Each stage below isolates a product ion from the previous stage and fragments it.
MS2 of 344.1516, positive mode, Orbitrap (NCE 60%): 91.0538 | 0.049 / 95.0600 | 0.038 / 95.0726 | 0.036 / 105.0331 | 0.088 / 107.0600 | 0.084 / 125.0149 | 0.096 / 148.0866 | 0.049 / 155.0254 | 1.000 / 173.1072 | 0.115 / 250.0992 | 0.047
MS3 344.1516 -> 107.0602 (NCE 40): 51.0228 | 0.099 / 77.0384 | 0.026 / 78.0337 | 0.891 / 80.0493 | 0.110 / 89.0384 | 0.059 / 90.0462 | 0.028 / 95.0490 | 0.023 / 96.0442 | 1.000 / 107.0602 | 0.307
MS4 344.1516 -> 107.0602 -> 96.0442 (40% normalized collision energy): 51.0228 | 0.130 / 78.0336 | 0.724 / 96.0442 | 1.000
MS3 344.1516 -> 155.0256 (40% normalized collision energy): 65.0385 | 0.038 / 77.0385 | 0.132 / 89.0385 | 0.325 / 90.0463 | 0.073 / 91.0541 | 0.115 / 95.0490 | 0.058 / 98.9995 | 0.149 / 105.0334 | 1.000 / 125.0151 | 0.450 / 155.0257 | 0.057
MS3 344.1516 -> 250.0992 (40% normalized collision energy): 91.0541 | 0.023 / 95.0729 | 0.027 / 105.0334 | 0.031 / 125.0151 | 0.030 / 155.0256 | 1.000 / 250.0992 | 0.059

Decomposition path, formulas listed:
C19H23ClN3O+ -(C13H16ClNO)-> C6H7N2+
C19H23ClN3O+ -(C11H15N3)-> C8H8ClO+
C19H23ClN3O+ -(C5H6N2)-> C14H17ClNO+
adduct: [M+H]+
formula: C19H22ClN3O
name: 2-{1-[(2-chloro-3-methoxyphenyl)methyl]-octahydropyrrolo[2,3-c]pyrrol-5-yl}pyridine
smiles: C1CC2CN(c3ccccn3)CC2N1Cc1cccc(OC)c1Cl
